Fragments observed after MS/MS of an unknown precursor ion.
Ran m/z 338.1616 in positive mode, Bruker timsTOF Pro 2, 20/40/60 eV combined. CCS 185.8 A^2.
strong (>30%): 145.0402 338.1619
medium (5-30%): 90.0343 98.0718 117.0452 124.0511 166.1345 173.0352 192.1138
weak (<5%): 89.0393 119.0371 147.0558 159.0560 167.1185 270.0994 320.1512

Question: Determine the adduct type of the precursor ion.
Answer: [M+H]+
Question: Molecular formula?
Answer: C18H19N5O2
Question: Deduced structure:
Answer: Cn1nc(C2CCCC2)cc1NC(=O)c1n[nH]c2ccccc2c1=O
